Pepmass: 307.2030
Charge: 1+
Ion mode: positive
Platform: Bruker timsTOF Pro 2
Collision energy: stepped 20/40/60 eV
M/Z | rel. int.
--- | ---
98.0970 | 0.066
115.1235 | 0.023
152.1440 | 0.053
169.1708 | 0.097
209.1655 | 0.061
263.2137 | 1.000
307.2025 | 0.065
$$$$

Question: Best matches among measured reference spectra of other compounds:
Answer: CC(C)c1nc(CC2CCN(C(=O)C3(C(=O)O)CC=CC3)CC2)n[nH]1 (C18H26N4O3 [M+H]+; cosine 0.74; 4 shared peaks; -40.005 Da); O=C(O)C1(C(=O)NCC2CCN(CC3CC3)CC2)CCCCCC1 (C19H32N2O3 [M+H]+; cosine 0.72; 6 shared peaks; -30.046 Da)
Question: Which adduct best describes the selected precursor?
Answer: [M+H]+
Question: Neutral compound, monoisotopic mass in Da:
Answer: 306.1943
Question: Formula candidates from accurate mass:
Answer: C17H26N2O3 (+4.5 ppm), C12H24F2N6O (-7.3 ppm), C11H27N6O2P (+7.9 ppm); 15 CHNOPSFCl formulas within 10 ppm
Question: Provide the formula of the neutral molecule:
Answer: C17H26N2O3
Question: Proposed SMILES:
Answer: O=C(O)C1(C(=O)NCC2CCCN(CC3CC3)C2)CC=CC1
